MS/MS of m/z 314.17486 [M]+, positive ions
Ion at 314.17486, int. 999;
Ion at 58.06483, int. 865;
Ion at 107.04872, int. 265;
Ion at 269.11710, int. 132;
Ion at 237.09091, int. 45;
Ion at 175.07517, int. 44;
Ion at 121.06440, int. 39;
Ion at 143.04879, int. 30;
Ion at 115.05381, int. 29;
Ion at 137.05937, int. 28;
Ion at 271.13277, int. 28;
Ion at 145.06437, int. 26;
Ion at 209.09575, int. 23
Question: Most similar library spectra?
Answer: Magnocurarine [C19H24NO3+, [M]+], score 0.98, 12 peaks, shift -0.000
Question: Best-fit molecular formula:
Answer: C19H24NO3+
Question: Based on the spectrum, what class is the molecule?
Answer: Organoheterocyclic compounds / Isoquinolines and derivatives
Question: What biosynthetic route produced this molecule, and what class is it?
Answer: Alkaloids > Tyrosine alkaloids
Question: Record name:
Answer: Lotusine
Question: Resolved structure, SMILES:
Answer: Oc1ccc(CC2c3cc(OC)c(O)cc3CC[N+]2(C)C)cc1
Question: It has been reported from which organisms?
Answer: Nelumbo nucifera, Magnolia officinalis
Question: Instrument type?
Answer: Orbitrap ID-X
Question: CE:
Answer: merged NCE 20/30/45/60
